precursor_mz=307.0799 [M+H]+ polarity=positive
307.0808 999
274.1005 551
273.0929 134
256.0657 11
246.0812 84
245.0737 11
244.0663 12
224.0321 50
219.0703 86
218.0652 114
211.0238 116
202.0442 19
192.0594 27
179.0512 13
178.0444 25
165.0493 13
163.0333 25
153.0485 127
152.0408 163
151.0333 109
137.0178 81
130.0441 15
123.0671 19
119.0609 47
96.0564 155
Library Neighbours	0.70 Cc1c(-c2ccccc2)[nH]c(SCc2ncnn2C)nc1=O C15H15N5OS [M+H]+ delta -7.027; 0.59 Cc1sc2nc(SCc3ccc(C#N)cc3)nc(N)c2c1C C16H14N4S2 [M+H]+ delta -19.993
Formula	C12H14N6S2
Rdbe	9
Smiles	Cc1sc2nc(SCc3ncnn3C)nc(N)c2c1C
Name	5,6-dimethyl-2-{[(1-methyl-1H-1,2,4-triazol-5-yl)methyl]sulfanyl}thieno[2,3-d]pyrimidin-4-amine
Instrument	Bruker timsTOF Pro 2
Collision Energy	20/40/60 eV combined
Ccs	165.7
